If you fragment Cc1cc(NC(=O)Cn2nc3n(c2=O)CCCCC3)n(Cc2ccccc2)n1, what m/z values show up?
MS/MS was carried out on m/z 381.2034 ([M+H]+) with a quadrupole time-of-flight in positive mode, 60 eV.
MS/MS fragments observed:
|peak|Product m/z|Height|label|
|:-:|:-:|:-:|:-:|
|1|91.0547|1.00|C7H7+|
|2|166.0984|0.28|C8H12N3O+|
|3|96.0813|0.23||
|4|154.0983|0.04|C7H12N3O+|
|5|122.0718|0.02|C6H8N3+|
|6|110.0720|0.02|C5H8N3+|
Ion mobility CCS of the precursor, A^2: 196.5
